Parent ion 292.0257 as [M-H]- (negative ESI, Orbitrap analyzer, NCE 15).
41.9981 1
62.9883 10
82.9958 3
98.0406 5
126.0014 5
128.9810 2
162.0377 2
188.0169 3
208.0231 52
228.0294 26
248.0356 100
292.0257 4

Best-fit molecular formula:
C11H10F3NO3S
Fragmentation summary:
248.0356 C10H9F3NOS-, 228.0294 C10H8F2NOS-, 208.0231 C7H5F3NO3-
What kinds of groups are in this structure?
carboxylic acid, amide, pyrrolidine, thiophene, trifluoromethyl
Predicted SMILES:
O=C(c1cccs1)N1CCC(C(=O)O)(C(F)(F)F)C1
